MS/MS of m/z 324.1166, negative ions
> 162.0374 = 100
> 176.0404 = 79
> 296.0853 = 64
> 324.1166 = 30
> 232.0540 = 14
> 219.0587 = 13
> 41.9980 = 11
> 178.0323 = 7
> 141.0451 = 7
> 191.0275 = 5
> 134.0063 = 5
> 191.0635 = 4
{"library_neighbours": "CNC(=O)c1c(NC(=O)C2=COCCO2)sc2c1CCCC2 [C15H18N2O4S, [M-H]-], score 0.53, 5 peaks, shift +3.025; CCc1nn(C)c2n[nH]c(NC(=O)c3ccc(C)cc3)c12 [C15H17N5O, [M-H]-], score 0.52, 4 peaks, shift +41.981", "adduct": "[M-H]-", "candidate_formulas": "C8H17F2N9OS (-1.9 ppm), C18H19N3OS (-3.1 ppm), C12H18F3N3O4 (-3.3 ppm), C8H14F3N9O2 (+5.0 ppm); 26 CHNOPSFCl formulas within 5 ppm", "formula": "C18H19N3OS", "fragments": "296.0853 C16H14N3OS-; 232.0540 C11H10N3OS-; 219.0587 C11H11N2OS-; 176.0404 C9H8N2S-; 41.9980 CNO-", "groups": "benzene ring; thiophene; pyrimidine", "smiles": "Cn1c(NCc2ccccc2)nc2sc3c(c2c1=O)CCCC3", "instrument": "Orbitrap ID-X", "collision_energy": "60% (normalized)"}
